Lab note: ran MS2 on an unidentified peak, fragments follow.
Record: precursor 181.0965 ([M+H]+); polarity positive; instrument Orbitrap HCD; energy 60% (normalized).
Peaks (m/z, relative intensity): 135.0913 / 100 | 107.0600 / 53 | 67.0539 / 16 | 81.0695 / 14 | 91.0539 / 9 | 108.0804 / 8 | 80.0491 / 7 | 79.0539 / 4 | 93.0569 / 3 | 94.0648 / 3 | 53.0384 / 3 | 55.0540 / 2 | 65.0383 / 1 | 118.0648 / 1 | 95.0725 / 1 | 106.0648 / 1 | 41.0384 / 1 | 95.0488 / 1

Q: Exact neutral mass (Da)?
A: 180.0899
Q: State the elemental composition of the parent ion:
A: C9H13N2O2+
Q: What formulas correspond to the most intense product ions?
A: 135.0913 C8H11N2+; 107.0600 C6H7N2+; 93.0569 C6H7N+
Q: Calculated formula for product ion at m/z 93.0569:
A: C6H7N+
Q: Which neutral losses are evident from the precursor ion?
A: CH2O2 (formic acid (or H2O + CO)) to 135.0913; C3H6O2 (C3H6O2 (methyl acetate or propionic acid)) to 107.0600
Q: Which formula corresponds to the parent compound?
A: C9H12N2O2
Q: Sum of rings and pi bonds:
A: 5
Q: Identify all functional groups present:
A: carboxylic acid; pyrazole
Q: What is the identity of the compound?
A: 2-(4,5,6,7-tetrahydro-1H-indazol-3-yl)acetic acid
Q: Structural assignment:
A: c12c(CC(=O)O)n[nH]c1CCCC2
